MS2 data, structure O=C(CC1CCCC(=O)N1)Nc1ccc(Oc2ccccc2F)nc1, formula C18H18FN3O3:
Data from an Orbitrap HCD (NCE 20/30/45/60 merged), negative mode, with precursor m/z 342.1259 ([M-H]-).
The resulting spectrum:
95.0297 | 7 C6H4F- / 108.0324 | 67 C5H4N2O- / 183.0558 | 36 C11H7N2O- / 200.0832 | 12 C11H10N3O- / 203.0625 | 100 C11H8FN2O- / 226.0627 | 4 / 322.1207 | 12 C18H16N3O3- / 342.1263 | 84 C18H17FN3O3-
